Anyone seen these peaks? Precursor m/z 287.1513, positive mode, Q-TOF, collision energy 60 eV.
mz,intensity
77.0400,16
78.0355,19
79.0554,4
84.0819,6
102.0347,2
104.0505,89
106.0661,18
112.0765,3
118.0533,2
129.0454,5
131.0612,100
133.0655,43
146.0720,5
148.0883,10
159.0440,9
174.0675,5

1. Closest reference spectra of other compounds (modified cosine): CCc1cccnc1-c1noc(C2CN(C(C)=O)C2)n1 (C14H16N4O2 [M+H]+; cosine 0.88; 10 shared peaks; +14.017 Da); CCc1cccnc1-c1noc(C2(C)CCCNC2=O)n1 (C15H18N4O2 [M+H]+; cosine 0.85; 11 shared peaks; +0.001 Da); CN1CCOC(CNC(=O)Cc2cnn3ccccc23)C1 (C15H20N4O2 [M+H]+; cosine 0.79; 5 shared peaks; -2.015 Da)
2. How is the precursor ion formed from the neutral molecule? [M+H]+
3. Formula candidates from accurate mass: C10H21F3N4S (+0.4 ppm), C15H18N4O2 (+3.7 ppm), C11H23FO7 (+4.3 ppm), C11H24ClFN2O3 (-6.7 ppm); 23 CHNOPSFCl formulas within 10 ppm
4. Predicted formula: C15H18N4O2
5. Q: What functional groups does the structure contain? amide, pyridine
6. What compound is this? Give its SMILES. N(C)C(=O)C1(c2nc(-c3ncccc3CC)no2)CCC1
